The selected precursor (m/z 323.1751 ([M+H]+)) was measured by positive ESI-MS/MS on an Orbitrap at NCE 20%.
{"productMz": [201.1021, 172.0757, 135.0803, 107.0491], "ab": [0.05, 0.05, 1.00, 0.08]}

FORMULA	C20H22N2O2
FRAGMENTS	201.1021 C12H13N2O+; 172.0757 C11H10NO+; 135.0803 C9H11O+; 107.0491 C7H7O+
DIAGNOSTIC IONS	107.0491 = hydroxybenzyl
GROUPS	amide; benzene ring; indole
NAME	N-[(4-ETHOXYPHENYL)METHYL]-3-(1H-INDOL-4-YL)PROPANAMIDE
SMILES	CCOc1ccc(CNC(=O)CCc2cccc3[nH]ccc23)cc1
